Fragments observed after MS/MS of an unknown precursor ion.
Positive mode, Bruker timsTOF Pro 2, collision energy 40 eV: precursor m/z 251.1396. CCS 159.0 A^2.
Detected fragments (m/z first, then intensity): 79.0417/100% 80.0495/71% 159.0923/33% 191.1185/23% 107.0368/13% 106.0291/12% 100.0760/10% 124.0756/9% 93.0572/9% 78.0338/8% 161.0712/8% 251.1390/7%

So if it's [M+H]+, the molecule itself is 251.1396 - 1.0073 = 250.1323 Da.
10 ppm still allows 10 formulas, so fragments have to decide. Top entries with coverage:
C13H18N2O3 +2.3 ppm, 100%
C11H20F2N2S +3.2 ppm, 61%
C7H19N6O2P +6.4 ppm, 89%
C11H15FN6 -7.6 ppm, 75%
C13H18N2O3 accounts for the largest share of fragment intensity and is selected (+2.3 ppm, RDBE 6).
My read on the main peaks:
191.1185 C11H15N2O+, loss of C2H4O2
159.0923 C10H11N2+, loss of C3H8O3
124.0756 C7H10NO+, loss of C6H9NO2
107.0368 C6H5NO+, loss of C7H14NO2
106.0291 C6H4NO+, loss of C7H15NO2
100.0760 C5H10NO+, loss of C8H9NO2
93.0572 C6H7N+, loss of C7H12NO3
80.0495 C5H6N+, loss of C8H13NO3
79.0417 C5H5N+, loss of C8H14NO3
Substructure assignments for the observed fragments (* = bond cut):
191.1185 *CC1CC(*)CN1C(=O)c1ccncc1
107.0368 *C(=O)c1ccncc1
106.0291 *C(=O)c1ccncc1
100.0760 *C1CC(OC)CN1*
The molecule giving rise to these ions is COCC1CC(OC)CN1C(=O)c1ccncc1 (C13H18N2O3).
Note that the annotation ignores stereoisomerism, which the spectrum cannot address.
